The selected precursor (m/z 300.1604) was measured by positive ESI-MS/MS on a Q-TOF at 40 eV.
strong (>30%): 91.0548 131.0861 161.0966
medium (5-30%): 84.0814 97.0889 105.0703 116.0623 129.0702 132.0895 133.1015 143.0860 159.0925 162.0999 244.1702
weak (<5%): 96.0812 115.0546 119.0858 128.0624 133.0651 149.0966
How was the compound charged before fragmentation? [M+H-H2O]+. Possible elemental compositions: C18H23NO4 (+3.1 ppm), C18H24ClN3 (-6.9 ppm), C19H24FNS (+7.4 ppm), C15H27NO4S (-7.5 ppm); 26 CHNOPSFCl formulas within 10 ppm. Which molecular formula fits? C18H23NO4. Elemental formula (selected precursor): C18H22NO3+. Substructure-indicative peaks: 91.0548 = benzyl/tropylium. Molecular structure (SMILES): C1CC(Cc2ccccc2)(C(=O)N2CCOC(CC(=O)O)C2)C1.
